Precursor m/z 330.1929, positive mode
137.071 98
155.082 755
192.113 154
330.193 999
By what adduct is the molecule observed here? [M+H]+. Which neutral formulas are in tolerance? C17H23N5O2 (+1.4 ppm), C14H24FN5O3 (-2.1 ppm), C14H27ClF3N3 (+3.2 ppm), C16H28ClN3O2 (-4.2 ppm); 12 CHNOPSFCl formulas within 5 ppm. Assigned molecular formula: C17H23N5O2. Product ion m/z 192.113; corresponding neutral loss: C7H10N2O. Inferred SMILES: CC(C)n1ccc(C(=O)N(C)c2ccc(N3CCOCC3)nc2)n1. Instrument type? Orbitrap ID-X. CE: NCE 20.
